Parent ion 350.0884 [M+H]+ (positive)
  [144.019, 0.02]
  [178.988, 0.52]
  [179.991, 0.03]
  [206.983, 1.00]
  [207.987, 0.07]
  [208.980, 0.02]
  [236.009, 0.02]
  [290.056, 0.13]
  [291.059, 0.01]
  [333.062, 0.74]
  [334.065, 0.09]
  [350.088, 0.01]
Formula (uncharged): C14H15ClF3N3O2. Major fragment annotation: 333.062 C14H13ClF3N2O2+; 206.983 C8H3ClF3O+; 178.988 C7H3ClF3+. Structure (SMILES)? NC(=O)NC1CCN(C(=O)c2cc(Cl)cc(C(F)(F)F)c2)CC1. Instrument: Bruker timsTOF Pro 2. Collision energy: 20/40/60 eV combined. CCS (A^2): 175.1.
